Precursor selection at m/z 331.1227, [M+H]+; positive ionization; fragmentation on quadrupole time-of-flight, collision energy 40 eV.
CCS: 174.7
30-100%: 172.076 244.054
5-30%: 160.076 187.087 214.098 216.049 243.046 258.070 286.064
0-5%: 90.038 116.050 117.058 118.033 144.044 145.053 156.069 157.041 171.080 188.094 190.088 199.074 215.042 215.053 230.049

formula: C16H18N4O2S
smiles: CCNC(=O)CSc1nnc2cc(C)c3ccc(OC)cc3n12
